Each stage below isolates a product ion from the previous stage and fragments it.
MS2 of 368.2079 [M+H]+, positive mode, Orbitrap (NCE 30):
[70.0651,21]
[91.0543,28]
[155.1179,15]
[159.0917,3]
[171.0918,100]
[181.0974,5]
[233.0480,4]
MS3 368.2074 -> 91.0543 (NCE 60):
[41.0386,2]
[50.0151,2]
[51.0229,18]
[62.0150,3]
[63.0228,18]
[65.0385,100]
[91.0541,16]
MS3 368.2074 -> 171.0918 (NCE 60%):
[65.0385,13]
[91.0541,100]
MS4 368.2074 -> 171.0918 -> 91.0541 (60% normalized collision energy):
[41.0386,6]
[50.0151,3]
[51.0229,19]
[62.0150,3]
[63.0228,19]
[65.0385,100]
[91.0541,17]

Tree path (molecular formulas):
C20H26N5O2+ -(C13H19N5O2)-> C7H7+
C20H26N5O2+ -(C9H15N3O2)-> C11H11N2+ -(C4H4N2)-> C7H7+
What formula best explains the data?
C20H25N5O2
Structure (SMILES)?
O=C(NC1CC1)C1CCCN1C(=O)NCc1cnn(Cc2ccccc2)c1
Any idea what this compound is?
N1-[(1-benzyl-1H-pyrazol-4-yl)methyl]-N2-cyclopropylpyrrolidine-1,2-dicarboxamide
